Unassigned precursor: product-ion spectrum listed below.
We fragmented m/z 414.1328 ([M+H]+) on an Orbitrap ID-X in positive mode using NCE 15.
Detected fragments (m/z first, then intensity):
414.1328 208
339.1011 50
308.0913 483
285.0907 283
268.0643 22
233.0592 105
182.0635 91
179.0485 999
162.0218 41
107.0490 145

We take [M+H]+, so the intact neutral weighs 414.1328 - 1.0073 = 413.1255 Da.
89 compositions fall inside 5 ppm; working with C17H23N3O7S (-0.4 ppm; RDBE 8).
Annotated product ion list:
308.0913 C10H18N3O6S+, loss of C7H6O
285.0907 C12H17N2O4S+, loss of pyroglutamic acid (C5H7NO3)
233.0592 C8H13N2O4S+, loss of C9H11NO3
179.0485 C5H11N2O3S+, loss of C12H13NO4
107.0490 C7H7O+, loss of C10H17N3O6S; hydroxybenzyl
Portions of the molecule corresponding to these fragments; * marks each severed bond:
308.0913 *SCC(NC(=O)CCC(N)C(=O)O)C(=O)NCC(=O)O
285.0907 *NC(CSCc1ccc(O)cc1)C(=O)NCC(=O)O
179.0485 *NC(CS*)C(=O)NCC(=O)O
107.0490 *Cc1ccc(O)cc1
Verdict: S-(4-Hydroxybenzyl)glutathione, formula C17H23N3O7S, SMILES c1(CSCC(NC(=O)CCC(N)C(=O)O)C(=O)NCC(=O)O)ccc(O)cc1.
Class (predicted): Carboxylic acids and derivatives
Has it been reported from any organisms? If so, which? Gastrodia elata
